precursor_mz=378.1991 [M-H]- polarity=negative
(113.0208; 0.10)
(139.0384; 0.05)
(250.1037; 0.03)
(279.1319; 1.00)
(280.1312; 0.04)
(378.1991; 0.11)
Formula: C20H27F2N3O2
Smiles: CC(C)CNC(=O)N1CCCC(C(=O)N2CCc3c(F)cc(F)cc3C2)C1
Instrument: Bruker timsTOF Pro 2
Collision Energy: stepped 20/40/60 eV
Ccs: 190.6
